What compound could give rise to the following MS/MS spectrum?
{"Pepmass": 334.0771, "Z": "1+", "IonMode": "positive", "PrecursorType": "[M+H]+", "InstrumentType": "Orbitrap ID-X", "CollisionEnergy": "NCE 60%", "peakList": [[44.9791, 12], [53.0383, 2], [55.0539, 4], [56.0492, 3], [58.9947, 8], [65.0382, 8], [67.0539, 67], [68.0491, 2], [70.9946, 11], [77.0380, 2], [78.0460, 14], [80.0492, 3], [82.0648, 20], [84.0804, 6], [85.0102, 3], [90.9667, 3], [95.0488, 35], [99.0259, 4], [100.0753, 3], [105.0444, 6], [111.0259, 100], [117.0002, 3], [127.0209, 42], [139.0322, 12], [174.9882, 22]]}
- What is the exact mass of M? 333.0705
- Which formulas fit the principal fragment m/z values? 111.0259 C6H7S+, 95.0488 C6H7O+, 67.0539 C5H7+
- Signature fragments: 84.0804 = tetrahydropyridinium (piperidine type)
- Predicted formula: C13H19NO5S2
- Resolved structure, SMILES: Cc1cc(S(=O)(=O)N2CCC(OCC(=O)O)CC2)c(C)s1
